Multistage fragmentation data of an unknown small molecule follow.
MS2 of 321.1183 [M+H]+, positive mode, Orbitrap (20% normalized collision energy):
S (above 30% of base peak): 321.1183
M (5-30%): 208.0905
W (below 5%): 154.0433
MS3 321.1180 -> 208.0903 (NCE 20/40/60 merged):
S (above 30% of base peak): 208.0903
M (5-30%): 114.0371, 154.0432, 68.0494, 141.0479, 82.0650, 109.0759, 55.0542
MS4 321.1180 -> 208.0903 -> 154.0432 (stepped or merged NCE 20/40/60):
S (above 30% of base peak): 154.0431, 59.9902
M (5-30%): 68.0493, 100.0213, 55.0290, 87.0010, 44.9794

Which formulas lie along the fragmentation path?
C15H18FN4OS+ -(C5H4FNO)-> C10H14N3S+ -(C4H6)-> C6H8N3S+
From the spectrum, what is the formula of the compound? C15H17FN4OS. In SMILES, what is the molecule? Fc1ccc(OCC2CCN(c3nc(C4CC4)ns3)C2)nc1.
